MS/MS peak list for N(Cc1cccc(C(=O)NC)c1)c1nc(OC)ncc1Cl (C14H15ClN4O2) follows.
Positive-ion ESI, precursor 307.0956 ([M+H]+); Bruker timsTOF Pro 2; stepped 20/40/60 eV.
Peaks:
77.040[3], 89.040[4], 91.055[21], 103.055[2], 116.050[20], 119.050[31], 120.082[7], 130.066[13], 148.077[18], 191.038[3], 262.038[6], 275.070[100], 276.054[22], 307.096[43]
Ion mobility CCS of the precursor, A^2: 169.2
